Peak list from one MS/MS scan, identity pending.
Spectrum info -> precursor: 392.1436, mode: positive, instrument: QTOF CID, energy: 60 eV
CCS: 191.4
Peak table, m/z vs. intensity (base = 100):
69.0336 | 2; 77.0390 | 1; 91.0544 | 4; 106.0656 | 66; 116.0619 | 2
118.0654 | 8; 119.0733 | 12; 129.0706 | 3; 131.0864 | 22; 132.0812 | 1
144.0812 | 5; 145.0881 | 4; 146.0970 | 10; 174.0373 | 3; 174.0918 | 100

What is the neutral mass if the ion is [M+H]+? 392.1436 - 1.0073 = 391.1363 Da.
123 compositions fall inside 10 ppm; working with C22H21N3O2S (+2.2 ppm; RDBE 14).
Diagnostic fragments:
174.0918 C11H12NO+, loss of C11H10N2OS
146.0970 C10H12N+, loss of C12H10N2O2S
144.0812 C10H10N+, loss of C12H12N2O2S
131.0864 C10H11+, loss of C12H11N3O2S
119.0733 C8H9N+, loss of C14H13N2O2S
118.0654 C8H8N+, loss of C14H14N2O2S
106.0656 C7H8N+, loss of C15H14N2O2S
Answer: C22H21N3O2S, c1(-c2ccccc2)nc(CC(=O)NCc2ccc(N3CCCC3=O)cc2)cs1
